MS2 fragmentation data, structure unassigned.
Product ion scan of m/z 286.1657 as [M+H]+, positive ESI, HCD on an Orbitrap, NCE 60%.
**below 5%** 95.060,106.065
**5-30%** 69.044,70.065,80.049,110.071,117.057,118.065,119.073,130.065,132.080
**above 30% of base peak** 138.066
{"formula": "C15H19N5O", "groups": "urea; pyridine; pyrrolidine; pyrazole", "smiles": "Cc1cc(NC(=O)N2CCCC2c2cccnc2)n(C)n1"}
